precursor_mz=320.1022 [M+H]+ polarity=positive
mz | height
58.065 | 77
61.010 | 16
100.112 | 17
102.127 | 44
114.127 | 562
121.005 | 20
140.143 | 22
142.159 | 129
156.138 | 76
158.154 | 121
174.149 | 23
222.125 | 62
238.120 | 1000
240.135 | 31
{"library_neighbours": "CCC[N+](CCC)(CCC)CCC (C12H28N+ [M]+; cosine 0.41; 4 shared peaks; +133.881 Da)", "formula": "C9H23NO7P2", "fragments": "238.120 C9H21NO4P+; 142.159 C9H20N+; 114.127 C7H16N+", "groups": "alcohol; tertiary amine", "name": "Ibandronic Acid", "smiles": "CCCCCN(C)CCC(O)(P(=O)(O)O)P(=O)(O)O", "instrument": "Orbitrap ID-X", "collision_energy": "NCE 30"}
